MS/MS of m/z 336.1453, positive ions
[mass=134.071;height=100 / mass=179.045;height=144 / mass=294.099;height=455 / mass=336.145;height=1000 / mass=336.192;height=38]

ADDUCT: [M+H]+
NEUTRAL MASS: 335.1382
CANDIDATE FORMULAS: C18H17N5O2 (-0.6 ppm), C18H25NOS2 (+0.8 ppm), C11H22F4N3O2P (-1.6 ppm); 24 CHNOPSFCl formulas within 5 ppm
FORMULA: C18H17N5O2
FRAGMENTS: 294.099 C15H12N5O2+; 134.071 C7H8N3+
NEUTRAL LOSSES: C3H6 (propene) to 294.099
SMILES: CC(C)n1ncc2ccc(NC(=O)c3cc(-c4ccco4)[nH]n3)cc21
INSTRUMENT: Orbitrap ID-X
COLLISION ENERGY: 20% (normalized)
